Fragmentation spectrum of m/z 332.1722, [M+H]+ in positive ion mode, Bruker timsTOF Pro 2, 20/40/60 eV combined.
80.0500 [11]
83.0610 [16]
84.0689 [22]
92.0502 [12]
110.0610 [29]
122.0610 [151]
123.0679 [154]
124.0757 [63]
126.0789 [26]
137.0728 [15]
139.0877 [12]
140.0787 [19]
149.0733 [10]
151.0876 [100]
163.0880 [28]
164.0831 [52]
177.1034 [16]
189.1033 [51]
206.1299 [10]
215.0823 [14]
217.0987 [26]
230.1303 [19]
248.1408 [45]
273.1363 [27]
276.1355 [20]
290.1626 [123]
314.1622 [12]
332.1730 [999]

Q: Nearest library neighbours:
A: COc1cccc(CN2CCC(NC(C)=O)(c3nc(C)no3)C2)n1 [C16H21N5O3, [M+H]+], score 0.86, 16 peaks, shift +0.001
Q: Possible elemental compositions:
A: C11H24F3N5OS (-1.3 ppm), C16H21N5O3 (+1.5 ppm), C16H21F4N3 (-6.8 ppm); 35 CHNOPSFCl formulas within 10 ppm
Q: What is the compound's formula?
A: C16H21N5O3
Q: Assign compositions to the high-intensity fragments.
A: 290.1626 C14H20N5O2+, 151.0876 C8H11N2O+, 122.0610 C7H8NO+
Q: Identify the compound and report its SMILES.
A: COc1ccnc(CN2CCC(NC(C)=O)(c3nc(C)no3)C2)c1
